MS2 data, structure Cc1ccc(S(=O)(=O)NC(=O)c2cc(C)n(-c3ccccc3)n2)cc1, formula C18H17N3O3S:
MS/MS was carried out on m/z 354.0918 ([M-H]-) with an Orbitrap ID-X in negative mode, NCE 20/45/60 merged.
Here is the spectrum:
LARGE (> 30 %):
92.0504 157.0765 354.0915
MEDIUM (5–30 %):
64.0189 116.0504
